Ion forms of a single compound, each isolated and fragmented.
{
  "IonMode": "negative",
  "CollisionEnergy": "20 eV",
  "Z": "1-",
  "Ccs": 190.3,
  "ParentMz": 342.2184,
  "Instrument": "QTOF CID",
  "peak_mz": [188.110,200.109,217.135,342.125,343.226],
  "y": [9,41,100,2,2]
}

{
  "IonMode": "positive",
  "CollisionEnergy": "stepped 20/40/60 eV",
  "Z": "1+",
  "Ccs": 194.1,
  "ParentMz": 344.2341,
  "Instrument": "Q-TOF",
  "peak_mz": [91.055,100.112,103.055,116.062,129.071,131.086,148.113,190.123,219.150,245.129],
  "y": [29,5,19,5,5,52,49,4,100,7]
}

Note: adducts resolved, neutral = 343.2257 from 342.2184 as [M-H]-, 343.2268 from 344.2341 as [M+H]+.
formula	C20H29N3O2
fragments	from the [M-H]- precursor, 217.135 C13H17N2O-, 200.109 C13H14NO-, 188.110 C12H14NO-
smiles	O=C(CCNC(=O)NC1CCCCC1)NCC1(c2ccccc2)CC1
